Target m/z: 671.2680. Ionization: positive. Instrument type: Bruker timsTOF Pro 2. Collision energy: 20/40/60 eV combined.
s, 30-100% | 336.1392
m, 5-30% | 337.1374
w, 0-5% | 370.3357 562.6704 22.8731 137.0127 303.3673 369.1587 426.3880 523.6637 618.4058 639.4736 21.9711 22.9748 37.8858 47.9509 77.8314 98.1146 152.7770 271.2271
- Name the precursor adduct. [2M+H]+
- Give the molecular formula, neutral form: C16H21N3O3S
- Parent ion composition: C32H43N6O6S2+
- What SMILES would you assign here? c1cc(S(=O)(=O)N2CCOC3CCN(C)CC32)cc(C)c1C#N
